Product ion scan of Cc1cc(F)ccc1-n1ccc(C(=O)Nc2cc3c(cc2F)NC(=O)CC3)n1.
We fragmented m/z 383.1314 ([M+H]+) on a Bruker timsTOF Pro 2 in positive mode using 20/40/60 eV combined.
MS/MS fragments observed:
(148.0564 0.08) / (160.0442 0.18) / (165.0464 0.09) [C8H6FN2O+] / (203.0624 0.88) / (207.0570 0.18) [C10H8FN2O2+] / (383.1327 1.00) [C20H17F2N4O2+]
Ion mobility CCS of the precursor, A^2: 200.4
